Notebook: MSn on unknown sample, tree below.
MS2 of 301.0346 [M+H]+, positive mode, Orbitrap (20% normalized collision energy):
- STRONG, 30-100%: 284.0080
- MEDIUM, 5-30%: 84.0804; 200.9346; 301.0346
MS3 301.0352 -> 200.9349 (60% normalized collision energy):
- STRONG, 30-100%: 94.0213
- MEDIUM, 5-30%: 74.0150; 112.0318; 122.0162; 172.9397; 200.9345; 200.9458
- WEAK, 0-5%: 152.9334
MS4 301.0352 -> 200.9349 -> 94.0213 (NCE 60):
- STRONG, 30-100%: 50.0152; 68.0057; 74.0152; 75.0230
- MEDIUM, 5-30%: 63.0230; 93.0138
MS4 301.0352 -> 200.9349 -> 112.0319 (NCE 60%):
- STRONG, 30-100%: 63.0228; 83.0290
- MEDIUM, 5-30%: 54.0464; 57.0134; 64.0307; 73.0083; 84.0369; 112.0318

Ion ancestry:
C12H15BrFN2O+ -(C5H12N2)-> C7H3BrFO+ -(CBrO)-> C6H3F+
FORMULA	C12H14BrFN2O
SMILES	C1(CN)CCCN1C(=O)c1ccc(Br)cc1F
